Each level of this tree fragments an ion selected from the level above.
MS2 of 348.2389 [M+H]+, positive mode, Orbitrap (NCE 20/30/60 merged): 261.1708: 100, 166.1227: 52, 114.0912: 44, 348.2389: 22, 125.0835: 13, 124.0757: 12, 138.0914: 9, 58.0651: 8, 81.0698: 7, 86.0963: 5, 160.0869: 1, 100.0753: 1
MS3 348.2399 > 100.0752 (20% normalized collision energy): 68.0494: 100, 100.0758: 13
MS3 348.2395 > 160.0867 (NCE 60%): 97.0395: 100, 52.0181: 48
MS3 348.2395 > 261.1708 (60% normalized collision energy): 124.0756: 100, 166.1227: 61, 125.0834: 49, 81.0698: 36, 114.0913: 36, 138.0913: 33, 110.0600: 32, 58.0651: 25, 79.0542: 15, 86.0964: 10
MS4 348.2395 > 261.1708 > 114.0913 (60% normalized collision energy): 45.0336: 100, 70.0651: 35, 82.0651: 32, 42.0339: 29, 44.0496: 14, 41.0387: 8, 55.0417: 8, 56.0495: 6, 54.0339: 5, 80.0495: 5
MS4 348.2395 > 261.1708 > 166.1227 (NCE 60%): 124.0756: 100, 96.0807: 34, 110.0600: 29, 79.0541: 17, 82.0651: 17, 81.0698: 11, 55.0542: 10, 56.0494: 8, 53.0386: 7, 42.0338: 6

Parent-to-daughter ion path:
C18H30N5O2+ -(C13H20N4O)-> C5H10NO+
C18H30N5O2+ -(C9H20N2O2)-> C9H10N3+
C18H30N5O2+ -(C4H9NO)-> C14H21N4O+ -(C8H9N3)-> C6H12NO+
C18H30N5O2+ -(C4H9NO)-> C14H21N4O+ -(C4H5N3)-> C10H16NO+
FORMULA: C18H29N5O2
SMILES: CN(CCN1CCOCC1)C(=O)C1CCC(Nc2cnccn2)CC1
